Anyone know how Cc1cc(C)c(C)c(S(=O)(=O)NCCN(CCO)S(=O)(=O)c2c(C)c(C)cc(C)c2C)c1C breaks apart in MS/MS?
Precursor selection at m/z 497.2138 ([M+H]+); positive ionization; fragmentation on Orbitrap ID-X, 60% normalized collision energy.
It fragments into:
133.1008   100%; 74.0596   34%; 56.0492   20%; 105.0695   18%; 120.0929   8%; 151.1113   8%; 90.0004   6%; 91.0538   6%; 181.0678   5%; 149.0375   4%; 70.0647   4%; 71.0601   4%; 153.0728   4%; 119.0851   3%; 131.0850   3%; 93.0696   3%; 85.0756   3%; 134.1086   2%; 149.0959   2%; 118.0773   2%
